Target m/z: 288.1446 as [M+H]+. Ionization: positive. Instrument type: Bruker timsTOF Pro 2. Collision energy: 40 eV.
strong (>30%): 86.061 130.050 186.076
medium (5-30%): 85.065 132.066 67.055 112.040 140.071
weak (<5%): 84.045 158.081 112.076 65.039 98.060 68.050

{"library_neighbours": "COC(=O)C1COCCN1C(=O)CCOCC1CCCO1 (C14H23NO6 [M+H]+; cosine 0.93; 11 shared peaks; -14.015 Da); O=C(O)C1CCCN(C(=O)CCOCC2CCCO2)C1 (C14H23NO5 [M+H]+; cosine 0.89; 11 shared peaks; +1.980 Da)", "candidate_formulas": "C14H25NOS2 (-1.5 ppm), C13H21NO6 (+1.5 ppm), C8H22ClN5O4 (+4.5 ppm), C8H23Cl2N7 (-6.5 ppm); 18 CHNOPSFCl formulas within 10 ppm", "formula": "C13H21NO6", "fragments": "186.076 C8H12NO4+; 130.050 C5H8NO3+; 86.061 C4H8NO+", "smiles": "O=C(O)C1COCCN1C(=O)CCOCC1CCCO1"}
